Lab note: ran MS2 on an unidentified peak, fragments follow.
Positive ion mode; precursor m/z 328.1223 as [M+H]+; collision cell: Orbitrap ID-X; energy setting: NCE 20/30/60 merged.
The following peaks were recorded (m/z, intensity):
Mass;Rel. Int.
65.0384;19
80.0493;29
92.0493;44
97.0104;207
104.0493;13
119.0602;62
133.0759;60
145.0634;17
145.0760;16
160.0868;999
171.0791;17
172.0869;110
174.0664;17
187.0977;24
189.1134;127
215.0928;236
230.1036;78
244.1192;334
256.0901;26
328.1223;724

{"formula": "C16H17N5OS", "smiles": "Cc1cc2ncc3c(n2n1)CCN(C(=O)NCc1cccs1)C3"}
